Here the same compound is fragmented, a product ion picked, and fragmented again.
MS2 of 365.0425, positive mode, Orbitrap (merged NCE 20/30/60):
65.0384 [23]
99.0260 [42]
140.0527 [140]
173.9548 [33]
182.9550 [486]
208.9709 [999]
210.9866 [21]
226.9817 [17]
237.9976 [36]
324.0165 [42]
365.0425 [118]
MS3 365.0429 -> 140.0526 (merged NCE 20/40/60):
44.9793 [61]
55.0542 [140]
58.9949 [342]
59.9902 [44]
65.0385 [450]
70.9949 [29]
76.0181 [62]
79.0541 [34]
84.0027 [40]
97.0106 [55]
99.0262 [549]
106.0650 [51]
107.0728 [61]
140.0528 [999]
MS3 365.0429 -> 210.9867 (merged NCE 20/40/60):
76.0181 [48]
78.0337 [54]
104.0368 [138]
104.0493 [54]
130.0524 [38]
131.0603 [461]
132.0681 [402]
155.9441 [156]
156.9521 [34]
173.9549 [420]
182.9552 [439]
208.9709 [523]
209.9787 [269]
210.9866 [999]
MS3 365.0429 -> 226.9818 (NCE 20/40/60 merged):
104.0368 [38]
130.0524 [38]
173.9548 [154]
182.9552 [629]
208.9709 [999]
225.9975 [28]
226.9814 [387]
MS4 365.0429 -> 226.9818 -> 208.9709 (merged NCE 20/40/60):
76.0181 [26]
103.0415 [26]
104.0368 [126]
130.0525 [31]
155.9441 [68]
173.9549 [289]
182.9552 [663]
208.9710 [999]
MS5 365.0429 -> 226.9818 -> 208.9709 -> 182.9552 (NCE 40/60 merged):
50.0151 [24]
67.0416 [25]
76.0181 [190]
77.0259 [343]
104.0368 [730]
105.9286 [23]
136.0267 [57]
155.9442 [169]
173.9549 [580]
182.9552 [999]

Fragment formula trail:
C15H18BrN4S+ -(C8H8BrN3)-> C7H10NS+
C15H18BrN4S+ -(C7H10N2S)-> C8H8BrN2+
{"adduct": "[M+H]+", "formula": "C15H17BrN4S", "smiles": "c1(CCNCc2cn3ccc(Br)cc3n2)sc(C)nc1C"}
